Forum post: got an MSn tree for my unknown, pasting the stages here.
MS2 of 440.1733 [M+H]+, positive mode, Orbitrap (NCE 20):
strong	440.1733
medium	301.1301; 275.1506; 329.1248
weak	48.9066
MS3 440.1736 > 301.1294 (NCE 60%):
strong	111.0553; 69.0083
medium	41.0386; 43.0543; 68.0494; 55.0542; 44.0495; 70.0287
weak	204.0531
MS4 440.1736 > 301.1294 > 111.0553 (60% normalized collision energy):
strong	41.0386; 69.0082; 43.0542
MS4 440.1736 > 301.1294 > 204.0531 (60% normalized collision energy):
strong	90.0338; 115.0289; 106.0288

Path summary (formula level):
C22H23FN5O4+ -(C7H6FNO)-> C15H17N4O3+
formula: C22H22FN5O4
smiles: CCCc1nc2c3cc(OC)c(OC)cc3n(CC(=O)Nc3ccc(F)cc3)c(=O)n2n1
